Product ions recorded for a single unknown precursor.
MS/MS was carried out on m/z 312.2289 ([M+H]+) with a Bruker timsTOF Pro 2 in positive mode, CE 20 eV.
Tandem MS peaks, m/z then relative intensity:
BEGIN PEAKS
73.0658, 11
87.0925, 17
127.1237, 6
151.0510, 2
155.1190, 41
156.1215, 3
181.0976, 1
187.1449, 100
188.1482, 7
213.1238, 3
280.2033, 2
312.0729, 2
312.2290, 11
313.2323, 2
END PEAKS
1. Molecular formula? C16H29N3O3
2. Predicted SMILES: COC(C)(C)C(=O)N1CCN(C(=O)NC2CCCCC2)CC1
3. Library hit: N-cyclohexyl-4-(2-methoxy-2-methylpropanoyl)piperazine-1-carboxamide
